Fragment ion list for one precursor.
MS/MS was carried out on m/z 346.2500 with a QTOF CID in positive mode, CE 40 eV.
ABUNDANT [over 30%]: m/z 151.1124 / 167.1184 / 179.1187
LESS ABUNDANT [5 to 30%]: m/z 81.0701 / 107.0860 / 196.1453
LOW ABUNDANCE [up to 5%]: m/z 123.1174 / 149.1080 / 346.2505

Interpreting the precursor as [M+H]+ gives M = 346.2500 - 1.0073, i.e. 345.2427 Da.
My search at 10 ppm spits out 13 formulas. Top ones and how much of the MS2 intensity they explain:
C17H32FN3O3 -0.1 ppm, 83%
C18H36NO3P -1.6 ppm, 27%
C20H31N3O2 +3.2 ppm, 100%
C17H35N3O2S -6.6 ppm, 83%
C13H28FN9O +7.6 ppm, 100%
Equal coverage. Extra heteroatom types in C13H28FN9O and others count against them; C20H31N3O2 stands (+3.2 ppm, RDBE 7).
Explaining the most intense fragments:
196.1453 C10H18N3O+, loss of C10H14O
179.1187 C10H15N2O+, loss of C10H17NO
167.1184 C9H15N2O+, loss of C11H17NO
151.1124 C10H15O+, loss of C10H17N3O
149.1080 C9H13N2+, loss of C11H19NO2
107.0860 C8H11+, loss of C12H21N3O2
81.0701 C6H9+, loss of C14H23N3O2
Record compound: 2-(4,4-dimethylcyclohexylidene)-N-{[(2R,3S)-2-(1-methyl-1H-imidazol-2-yl)oxan-3-yl]methyl}acetamide [C20H31N3O2] Cn1ccnc1C1OCCCC1CNC(=O)C=C1CCC(C)(C)CC1
